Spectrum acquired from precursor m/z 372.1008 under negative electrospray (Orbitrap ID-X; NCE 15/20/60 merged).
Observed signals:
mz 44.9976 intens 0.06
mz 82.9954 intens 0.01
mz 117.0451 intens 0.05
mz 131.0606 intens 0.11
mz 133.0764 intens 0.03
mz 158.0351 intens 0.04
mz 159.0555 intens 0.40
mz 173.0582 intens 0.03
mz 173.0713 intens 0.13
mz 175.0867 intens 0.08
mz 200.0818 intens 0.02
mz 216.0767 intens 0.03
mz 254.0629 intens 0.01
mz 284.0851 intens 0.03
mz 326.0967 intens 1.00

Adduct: [M+HCOO]-
Formula: C17H17N3O2S
Groups: amide; benzene ring; thiophene
Smiles: CC(=O)Nc1ccc(C2=NN(C(C)=O)C(c3cccs3)C2)cc1
